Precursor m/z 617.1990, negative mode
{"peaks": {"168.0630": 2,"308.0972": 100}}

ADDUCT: [2M-H]-
NEUTRAL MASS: 309.1035
FORMULA: C15H19NO4S
GROUPS: carboxylic acid, amide, thiophene
SMILES: O=C(NC1CCC(C(=O)O)CC1)c1cc2c(s1)CCOC2
INSTRUMENT: Bruker timsTOF Pro 2
COLLISION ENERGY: 40 eV
CCS: 246.9
